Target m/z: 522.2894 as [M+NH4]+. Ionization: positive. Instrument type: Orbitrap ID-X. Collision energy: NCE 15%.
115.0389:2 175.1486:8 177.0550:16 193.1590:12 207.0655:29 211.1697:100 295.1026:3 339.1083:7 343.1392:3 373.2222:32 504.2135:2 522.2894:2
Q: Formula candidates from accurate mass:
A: C19H45N4O5PS2 (-2.6 ppm), C24H40O11 (-3.0 ppm), C15H37ClN10O7 (+4.1 ppm); 114 CHNOPSFCl formulas within 5 ppm
Q: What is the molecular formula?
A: C24H40O11
Q: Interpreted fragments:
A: 373.2222 C19H33O7+; 295.1026 C11H19O9+; 211.1697 C13H23O2+; 193.1590 C13H21O+; 175.1486 C13H19+
